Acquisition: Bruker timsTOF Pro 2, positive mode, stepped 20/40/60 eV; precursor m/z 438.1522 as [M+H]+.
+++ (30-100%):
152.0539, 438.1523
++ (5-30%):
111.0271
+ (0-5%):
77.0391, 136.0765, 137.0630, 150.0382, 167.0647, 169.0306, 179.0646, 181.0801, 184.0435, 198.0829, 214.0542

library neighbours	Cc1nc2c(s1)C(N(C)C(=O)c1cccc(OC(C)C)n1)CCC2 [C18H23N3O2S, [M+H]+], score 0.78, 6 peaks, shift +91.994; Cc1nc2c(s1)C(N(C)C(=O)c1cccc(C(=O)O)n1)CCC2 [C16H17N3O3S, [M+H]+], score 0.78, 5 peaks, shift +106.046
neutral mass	437.1443
formula	C20H27N3O4S2
precursor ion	C20H28N3O4S2+
fragments	214.0542 C9H12NO3S+; 179.0646 C9H11N2S+; 152.0539 C8H10NS+; 136.0765 C8H10NO+; 111.0271 C6H7S+
groups	amide; methoxy; sulfonamide; benzene ring; thiazole
smiles	CCC(=O)NCc1cc(S(=O)(=O)N(C)C2CCCc3nc(C)sc32)ccc1OC
name	N-({2-methoxy-5-[methyl(2-methyl-4,5,6,7-tetrahydro-1,3-benzothiazol-7-yl)sulfamoyl]phenyl}methyl)propanamide
